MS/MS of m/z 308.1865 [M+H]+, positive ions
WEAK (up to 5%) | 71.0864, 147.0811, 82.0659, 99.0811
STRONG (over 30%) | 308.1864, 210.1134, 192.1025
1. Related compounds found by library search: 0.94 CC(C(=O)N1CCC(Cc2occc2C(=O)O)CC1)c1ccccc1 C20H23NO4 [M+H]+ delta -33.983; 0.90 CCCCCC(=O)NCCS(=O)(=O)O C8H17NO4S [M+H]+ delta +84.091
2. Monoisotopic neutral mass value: 307.1784
3. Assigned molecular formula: C17H25NO4
4. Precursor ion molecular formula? C17H26NO4+
5. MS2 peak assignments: 210.1134 C11H16NO3+, 192.1025 C11H14NO2+, 71.0864 C5H11+
6. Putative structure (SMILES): CC(C)C(C)C(=O)N1CCC(Cc2occc2C(=O)O)CC1
7. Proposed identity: 2-{[1-(2,3-dimethylbutanoyl)piperidin-4-yl]methyl}furan-3-carboxylic acid
8. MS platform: Bruker timsTOF Pro 2
9. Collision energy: 20 eV
10. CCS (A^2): 174.7
